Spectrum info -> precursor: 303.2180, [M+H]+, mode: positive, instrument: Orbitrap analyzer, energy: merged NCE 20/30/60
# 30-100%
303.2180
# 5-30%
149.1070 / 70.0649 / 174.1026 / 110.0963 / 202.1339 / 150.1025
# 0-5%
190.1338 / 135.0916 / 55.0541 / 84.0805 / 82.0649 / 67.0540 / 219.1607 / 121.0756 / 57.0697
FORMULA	C17H26N4O
SMILES	c1nc2c(c(NC3CCN(C4CCOCC4)C3)n1)CCCC2
